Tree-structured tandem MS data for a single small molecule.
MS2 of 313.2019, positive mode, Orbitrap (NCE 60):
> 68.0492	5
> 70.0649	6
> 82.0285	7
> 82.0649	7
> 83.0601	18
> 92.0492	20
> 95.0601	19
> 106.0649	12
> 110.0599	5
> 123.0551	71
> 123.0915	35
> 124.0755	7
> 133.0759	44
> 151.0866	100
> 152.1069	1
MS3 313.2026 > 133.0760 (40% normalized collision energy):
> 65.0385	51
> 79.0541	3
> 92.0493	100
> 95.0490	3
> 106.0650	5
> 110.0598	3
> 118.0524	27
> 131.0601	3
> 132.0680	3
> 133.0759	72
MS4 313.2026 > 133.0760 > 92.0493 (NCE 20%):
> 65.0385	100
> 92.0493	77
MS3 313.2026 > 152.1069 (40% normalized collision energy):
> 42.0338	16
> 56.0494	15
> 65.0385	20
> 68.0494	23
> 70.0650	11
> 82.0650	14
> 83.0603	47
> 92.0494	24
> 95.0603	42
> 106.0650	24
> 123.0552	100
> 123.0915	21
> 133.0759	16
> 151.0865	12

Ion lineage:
C18H25N4O+ -(C10H16N2O)-> C8H9N2+ -(C2H3N)-> C6H6N+
Adduct	[M+H]+
Formula	C18H24N4O
Name	(3S,4R)-1-[1-methyl-3-(propan-2-yl)-1H-pyrazole-4-carbonyl]-4-phenylpyrrolidin-3-amine
Smiles	O=C(c1cn(C)nc1C(C)C)N1CC(N)C(c2ccccc2)C1
